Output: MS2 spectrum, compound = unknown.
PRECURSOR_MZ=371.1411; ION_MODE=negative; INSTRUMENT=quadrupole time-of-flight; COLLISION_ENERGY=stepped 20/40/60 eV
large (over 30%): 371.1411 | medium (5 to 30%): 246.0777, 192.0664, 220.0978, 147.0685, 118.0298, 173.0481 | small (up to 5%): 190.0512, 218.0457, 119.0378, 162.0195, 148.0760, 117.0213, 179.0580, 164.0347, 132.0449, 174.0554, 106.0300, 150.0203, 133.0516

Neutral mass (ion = [M-H]-): 371.1411 + 1.0073 = 372.1484 Da.
Formula: C20H21FN2O4, -0.4 ppm, RDBE 11 (one of 95 candidates at 10 ppm).
Annotated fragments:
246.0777 C13H12NO4-, loss of C7H8FN
220.0978 C12H14NO3-, loss of C8H6FNO
192.0664 C10H10NO3-, loss of C10H10FNO
173.0481 C10H7NO2-, loss of C10H13FNO2
147.0685 C9H9NO-, loss of C11H11FNO3
Which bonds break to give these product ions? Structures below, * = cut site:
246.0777 *C(=O)CN1CCOc2ccc(C(=O)OCC)cc21
220.0978 *CN1CCOc2ccc(C(=O)OCC)cc21
Annotated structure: ethyl 4-({[(4-fluorophenyl)methyl]carbamoyl}methyl)-3,4-dihydro-2H-1,4-benzoxazine-6-carboxylate (C20H21FN2O4), N1(CC(=O)NCc2ccc(F)cc2)CCOc2ccc(C(=O)OCC)cc21
